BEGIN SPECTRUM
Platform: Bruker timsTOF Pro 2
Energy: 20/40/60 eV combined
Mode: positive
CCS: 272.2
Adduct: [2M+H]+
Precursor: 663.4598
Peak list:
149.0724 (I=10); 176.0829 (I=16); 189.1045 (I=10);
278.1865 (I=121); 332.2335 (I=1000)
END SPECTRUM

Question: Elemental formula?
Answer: C19H29N3O2
Question: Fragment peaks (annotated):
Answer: 332.2335 C19H30N3O2+, 278.1865 C15H24N3O2+
Question: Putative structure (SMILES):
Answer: CN(CC1CC1)c1cc(C(=O)N2CC(C)(C)C(O)C2(C)C)ccn1
